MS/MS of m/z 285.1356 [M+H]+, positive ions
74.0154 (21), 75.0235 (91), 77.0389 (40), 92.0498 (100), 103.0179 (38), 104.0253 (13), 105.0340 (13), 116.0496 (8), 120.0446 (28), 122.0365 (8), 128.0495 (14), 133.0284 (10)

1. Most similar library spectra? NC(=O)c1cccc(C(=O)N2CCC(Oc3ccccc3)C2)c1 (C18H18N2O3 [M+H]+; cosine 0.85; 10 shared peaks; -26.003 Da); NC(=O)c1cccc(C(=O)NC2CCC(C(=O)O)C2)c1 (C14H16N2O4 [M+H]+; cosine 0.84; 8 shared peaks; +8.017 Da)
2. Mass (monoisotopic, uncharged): 284.1273
3. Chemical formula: C15H16N4O2
4. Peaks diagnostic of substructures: 105.0340 = benzoyl, 77.0389 = phenyl
5. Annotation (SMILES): CCCNC(=O)c1cccc(C(=O)Nc2cnccn2)c1
6. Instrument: Bruker timsTOF Pro 2
7. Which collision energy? 60 eV
8. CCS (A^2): 176.0
